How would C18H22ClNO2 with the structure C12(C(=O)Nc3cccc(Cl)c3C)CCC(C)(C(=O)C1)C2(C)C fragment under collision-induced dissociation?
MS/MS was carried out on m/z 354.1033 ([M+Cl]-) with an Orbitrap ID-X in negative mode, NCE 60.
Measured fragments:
140.0264 100
318.1255 98
151.1119 46
149.0962 9
300.1155 5
177.0913 5
109.0654 2
